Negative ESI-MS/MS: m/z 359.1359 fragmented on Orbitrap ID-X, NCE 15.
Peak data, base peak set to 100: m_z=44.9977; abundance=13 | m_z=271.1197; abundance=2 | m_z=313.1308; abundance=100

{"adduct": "[M+HCOO]-", "formula": "C16H18N4O3", "neutral_losses": "CH2O2 (formic acid from the adduct) to 313.1308", "smiles": "CC(=O)Nc1ccc(Oc2ccc(NC(C)=O)c(N)c2)cc1N"}
